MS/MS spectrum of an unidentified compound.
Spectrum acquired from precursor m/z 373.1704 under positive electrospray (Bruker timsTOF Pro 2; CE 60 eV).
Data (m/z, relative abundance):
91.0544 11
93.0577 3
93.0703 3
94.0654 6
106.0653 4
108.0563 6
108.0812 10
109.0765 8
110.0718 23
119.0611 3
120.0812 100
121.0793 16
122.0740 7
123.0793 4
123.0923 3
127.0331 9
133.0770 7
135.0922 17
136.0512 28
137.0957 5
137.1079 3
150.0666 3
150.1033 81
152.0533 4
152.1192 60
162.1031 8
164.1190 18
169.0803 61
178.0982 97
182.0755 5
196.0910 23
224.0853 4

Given [M+H]+, one obtains M = 373.1704 - 1.0073 = 372.1631 Da.
83 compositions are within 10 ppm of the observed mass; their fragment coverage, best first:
C16H25FN4O3S 0.0 ppm, 100%
C19H24N4O2S +3.0 ppm, 99%
C10H26FN8O2PS +2.7 ppm, 98%
C11H20N10O5 +3.5 ppm, 94%
C17H29N2O3PS -1.4 ppm, 93%
Result: C19H24N4O2S (+3.0 ppm, RDBE 10). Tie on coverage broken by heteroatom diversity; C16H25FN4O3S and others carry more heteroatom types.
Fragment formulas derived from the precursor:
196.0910 C9H14N3S+, loss of C10H11NO2
178.0982 C9H12N3O+, loss of C10H13NOS
164.1190 C9H14N3+, loss of C10H11NO2S
152.1192 C8H14N3+, loss of C11H11NO2S
150.1033 C8H12N3+, loss of C11H13NO2S
136.0512 C6H6N3O+, loss of C13H19NOS
135.0922 C8H11N2+, loss of C11H14N2O2S
120.0812 C8H10N+, loss of C11H15N3O2S
110.0718 C5H8N3+, loss of C14H17NO2S
Parts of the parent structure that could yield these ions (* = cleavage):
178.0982 *C(=O)Nc1c2c(nn1C)CCCC2
152.1192 *Nc1c2c(nn1C)CCCC2
150.1033 *Nc1c2c(nn1C)CCCC2
135.0922 *c1c2c(nn1C)CCCC2
The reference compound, Cc1cccc(NC(=O)CSCC(=O)Nc2c3c(nn2C)CCCC3)c1, has the formula C19H24N4O2S.
